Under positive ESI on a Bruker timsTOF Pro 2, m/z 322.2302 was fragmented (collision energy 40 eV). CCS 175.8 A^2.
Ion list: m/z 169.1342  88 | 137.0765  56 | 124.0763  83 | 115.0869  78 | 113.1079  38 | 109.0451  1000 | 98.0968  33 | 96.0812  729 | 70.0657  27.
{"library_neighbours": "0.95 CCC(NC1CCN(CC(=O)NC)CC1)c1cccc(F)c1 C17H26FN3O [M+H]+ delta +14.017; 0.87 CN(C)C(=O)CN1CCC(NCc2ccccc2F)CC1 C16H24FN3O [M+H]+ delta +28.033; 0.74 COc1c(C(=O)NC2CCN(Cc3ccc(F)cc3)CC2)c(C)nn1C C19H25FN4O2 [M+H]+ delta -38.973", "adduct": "[M+H]+", "formula": "C18H28FN3O", "precursor_ion": "C18H29FN3O+", "fragments": "169.1342 C9H17N2O+; 109.0451 C7H6F+; 96.0812 C6H10N+", "smiles": "CCC(NC1CCN(CC(=O)N(C)C)CC1)c1ccccc1F"}
